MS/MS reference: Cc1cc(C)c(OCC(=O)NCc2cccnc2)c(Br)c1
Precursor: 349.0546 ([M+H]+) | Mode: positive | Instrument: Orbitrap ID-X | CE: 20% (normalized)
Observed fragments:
strong (>30%): 349.054 150.079
medium (5-30%): 107.060 161.060
weak (<5%): 109.076 162.067 93.057 270.137
